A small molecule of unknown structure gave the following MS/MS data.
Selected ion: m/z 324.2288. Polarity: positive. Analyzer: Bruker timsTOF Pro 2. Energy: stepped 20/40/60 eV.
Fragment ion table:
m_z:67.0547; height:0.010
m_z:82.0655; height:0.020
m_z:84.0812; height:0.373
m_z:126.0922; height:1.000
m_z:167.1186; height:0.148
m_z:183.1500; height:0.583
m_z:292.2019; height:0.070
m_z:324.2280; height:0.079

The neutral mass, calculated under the [M+H]+ assumption, is 324.2288 - 1.0073 = 323.2215 Da.
Entry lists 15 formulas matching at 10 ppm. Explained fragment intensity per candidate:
C10H29N9OS -0.2 ppm, 93%
C17H29N3O3 +2.0 ppm, 100%
C11H30N7O2P +5.1 ppm, 93%
C10H26FN9O2 +6.7 ppm, 93%
The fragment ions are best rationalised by C17H29N3O3 (delta +2.0 ppm, RDBE 5).
Main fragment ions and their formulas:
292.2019 C16H26N3O2+, loss of methanol (CH4O)
183.1500 C10H19N2O+, loss of C7H11NO2
167.1186 C9H15N2O+, loss of C8H15NO2
126.0922 C7H12NO+, loss of C10H18N2O2
84.0812 C5H10N+, loss of C12H20N2O3
Annotation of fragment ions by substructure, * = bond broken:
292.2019 *C1(CNC(=O)N2CCCC2CN(C(C)=O)C2CC2)CCC1
183.1500 *N1CCCC1CN(C(C)=O)C1CC1
126.0922 *C(*)CN(C(C)=O)C1CC1
With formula C17H29N3O3, the structure that explains the spectrum is COC1(CNC(=O)N2CCCC2CN(C(C)=O)C2CC2)CCC1.
